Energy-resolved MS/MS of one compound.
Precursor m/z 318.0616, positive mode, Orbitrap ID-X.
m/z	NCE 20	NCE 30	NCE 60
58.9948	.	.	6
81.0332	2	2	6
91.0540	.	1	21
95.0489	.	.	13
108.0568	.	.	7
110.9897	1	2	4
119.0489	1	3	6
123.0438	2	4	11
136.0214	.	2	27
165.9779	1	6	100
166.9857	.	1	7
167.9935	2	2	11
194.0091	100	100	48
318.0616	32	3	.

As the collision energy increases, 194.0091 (C9H8NS2+) gives way to 165.9779 (C7H4NS2+) as the dominant ion.
Q: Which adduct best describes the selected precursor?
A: [M+H]+
Q: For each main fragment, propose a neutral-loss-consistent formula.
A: 194.0091 C9H8NS2+, 167.9935 C7H6NS2+, 165.9779 C7H4NS2+, 136.0214 C7H6NS+, 123.0438 C7H7O2+, 95.0489 C6H7O+, 91.0540 C7H7+
Q: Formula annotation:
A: C16H15NO2S2
Q: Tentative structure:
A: COc1ccc(OCCSc2nc3ccccc3s2)cc1
